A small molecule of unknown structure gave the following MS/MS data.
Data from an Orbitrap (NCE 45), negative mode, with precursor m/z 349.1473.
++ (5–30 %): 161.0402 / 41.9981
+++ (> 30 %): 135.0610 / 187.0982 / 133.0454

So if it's [M-H]-, the molecule itself is 349.1473 + 1.0073 = 350.1546 Da.
Even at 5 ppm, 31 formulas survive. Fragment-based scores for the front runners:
C20H19FN4O +0.8 ppm, 100%
C10H17F3N10O +2.0 ppm, 100%
C12H23FN6O3S +2.7 ppm, 100%
C8H22F3N8O2P -2.8 ppm, 100%
C10H20F2N10S -4.4 ppm, 97%
Spectrum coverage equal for C20H19FN4O and C10H17F3N10O. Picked C20H19FN4O, +0.8 ppm, RDBE 13.
Formulas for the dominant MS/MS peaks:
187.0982 C10H11N4-, loss of C10H7FO
135.0610 C9H8F-, loss of C11H10N4O
133.0454 C9H6F-, loss of C11H12N4O
41.9981 CNO-, loss of C19H18FN3; cyanate
Substructures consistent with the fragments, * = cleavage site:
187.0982 *Nc1ccc(-n2nc(C)cc2C)nc1
135.0610 *C1CC1c1ccc(F)cc1
133.0454 *C1CC1c1ccc(F)cc1
These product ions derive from C(=O)(Nc1ccc(-n2nc(C)cc2C)nc1)C1CC1c1ccc(F)cc1, molecular formula C20H19FN4O.
